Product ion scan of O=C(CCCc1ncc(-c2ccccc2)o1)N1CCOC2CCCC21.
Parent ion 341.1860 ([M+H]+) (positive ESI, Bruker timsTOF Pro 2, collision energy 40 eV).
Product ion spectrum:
strong: 105.0338 [C7H5O+] 186.0919 [C12H12NO+] 214.0869 [C13H12NO2+]
medium: 77.0391 [C6H5+] 128.1073 [C7H14NO+] 129.0703 158.0969 [C11H12N+]
weak: 158.0600 [C10H8NO+]
Ion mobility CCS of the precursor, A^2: 187.6
